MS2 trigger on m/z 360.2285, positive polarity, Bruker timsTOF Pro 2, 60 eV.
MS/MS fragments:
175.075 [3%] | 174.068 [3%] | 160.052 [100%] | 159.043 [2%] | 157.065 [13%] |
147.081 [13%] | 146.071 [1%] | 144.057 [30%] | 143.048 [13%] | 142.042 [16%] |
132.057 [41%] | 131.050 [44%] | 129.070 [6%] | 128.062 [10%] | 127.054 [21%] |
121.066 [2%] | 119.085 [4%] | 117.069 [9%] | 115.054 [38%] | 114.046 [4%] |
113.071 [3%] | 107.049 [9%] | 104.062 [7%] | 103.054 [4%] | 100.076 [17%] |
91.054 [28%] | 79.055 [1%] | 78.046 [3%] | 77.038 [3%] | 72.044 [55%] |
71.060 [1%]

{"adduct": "[M+H]+", "formula": "C20H29N3O3", "fragments": "131.050 C9H7O+, 127.054 C10H7+, 115.054 C9H7+, 91.054 C7H7+, 72.044 C3H6NO+", "diagnostic_ions": "91.054 = benzyl/tropylium", "smiles": "CCN(CC)C(=O)N1CCN(C(=O)C2CC2c2cccc(OC)c2)CC1"}
